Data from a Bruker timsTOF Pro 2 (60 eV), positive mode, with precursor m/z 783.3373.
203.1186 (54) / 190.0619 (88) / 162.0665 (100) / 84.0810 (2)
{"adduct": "[2M+H]+", "formula": "C21H21N5O3", "rdbe": "14", "name": "3-{[1-(2-{5-methyl-7-oxo-4H,7H-pyrazolo[1,5-a]pyrimidin-6-yl}acetyl)piperidin-4-yl]oxy}benzonitrile", "smiles": "Cc1[nH]c2ccnn2c(=O)c1CC(=O)N1CCC(Oc2cccc(C#N)c2)CC1"}
